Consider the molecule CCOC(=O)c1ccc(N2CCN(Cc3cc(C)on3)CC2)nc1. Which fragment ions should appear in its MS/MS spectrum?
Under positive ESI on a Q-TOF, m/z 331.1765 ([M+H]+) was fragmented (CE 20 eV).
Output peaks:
| m/z | norm. int. |
| ----- | ----- |
| 331.177 | 100 |
| 193.098 | 94 |
| 248.140 | 23 |
| 165.066 | 14 |
| 219.113 | 8 |
| 139.087 | 3 |
| 285.135 | 2 |
